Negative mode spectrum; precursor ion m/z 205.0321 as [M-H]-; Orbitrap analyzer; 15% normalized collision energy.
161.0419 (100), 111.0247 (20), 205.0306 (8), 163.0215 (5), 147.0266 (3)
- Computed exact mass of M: 206.0402
- Which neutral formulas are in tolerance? C6H11ClN4S (+0.4 ppm), C11H10O2S (-3.8 ppm), C5H9F3O5 (-4.0 ppm), C9H4F2N4 (-5.0 ppm); 6 CHNOPSFCl formulas within 5 ppm
- Composition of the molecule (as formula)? C11H10O2S
- Formula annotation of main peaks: 163.0215 C9H7OS-, 161.0419 C10H9S-, 147.0266 C9H7S-
- So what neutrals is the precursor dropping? CO2 (carbon dioxide) to 161.0419
- SMILES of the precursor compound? Cc1ccc2scc(CC(=O)O)c2c1
